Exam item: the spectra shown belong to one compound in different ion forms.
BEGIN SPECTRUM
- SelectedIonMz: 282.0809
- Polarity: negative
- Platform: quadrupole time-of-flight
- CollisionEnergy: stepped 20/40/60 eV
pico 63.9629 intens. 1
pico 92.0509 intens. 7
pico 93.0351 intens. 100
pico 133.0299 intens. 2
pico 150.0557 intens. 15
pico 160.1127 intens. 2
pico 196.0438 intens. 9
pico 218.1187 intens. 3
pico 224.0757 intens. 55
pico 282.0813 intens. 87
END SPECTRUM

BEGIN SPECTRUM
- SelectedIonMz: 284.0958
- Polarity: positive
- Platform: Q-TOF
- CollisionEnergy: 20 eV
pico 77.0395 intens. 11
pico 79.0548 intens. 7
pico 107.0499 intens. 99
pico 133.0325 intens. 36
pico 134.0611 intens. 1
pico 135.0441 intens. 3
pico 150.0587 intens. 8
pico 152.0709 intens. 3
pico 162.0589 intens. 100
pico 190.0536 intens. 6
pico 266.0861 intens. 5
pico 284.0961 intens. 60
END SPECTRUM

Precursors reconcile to 283.0882 from 282.0809 as [M-H]-; 283.0885 from 284.0958 as [M+H]+.
{"formula": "C13H17NO4S", "fragments": "from the [M+H]+ precursor, 162.0589 C6H12NO2S+; 150.0587 C5H12NO2S+; 133.0325 C5H9O2S+; 107.0499 C7H7O+; 77.0395 C6H5+", "smiles": "O=C(COc1ccccc1)NC1CCS(=O)(=O)CC1"}
